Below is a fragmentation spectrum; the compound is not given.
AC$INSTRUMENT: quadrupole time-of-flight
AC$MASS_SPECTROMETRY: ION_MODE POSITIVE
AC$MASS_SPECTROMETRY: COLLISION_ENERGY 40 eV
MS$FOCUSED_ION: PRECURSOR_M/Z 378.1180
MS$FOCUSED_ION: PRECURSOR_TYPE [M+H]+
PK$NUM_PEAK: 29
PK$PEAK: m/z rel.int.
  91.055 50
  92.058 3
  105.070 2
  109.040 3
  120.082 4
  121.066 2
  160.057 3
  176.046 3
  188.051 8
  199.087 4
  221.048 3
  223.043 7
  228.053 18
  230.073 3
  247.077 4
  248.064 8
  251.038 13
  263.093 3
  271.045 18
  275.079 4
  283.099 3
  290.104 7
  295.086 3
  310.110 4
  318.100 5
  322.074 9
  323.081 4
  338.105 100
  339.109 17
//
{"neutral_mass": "377.1100", "fragments": "338.105 C17H13FN5O2+; 322.074 C16H9FN5O2+; 271.045 C10H6F3N4O2+; 251.038 C10H5F2N4O2+; 91.055 C7H7+", "formula": "C17H14F3N5O2", "rdbe": "12", "groups": "amide; methoxy; benzene ring; pyrazole; trifluoromethyl", "smiles": "COc1ccc(-n2ncc(C(=O)Nc3cccc(C)c3)c2C(F)(F)F)nn1"}
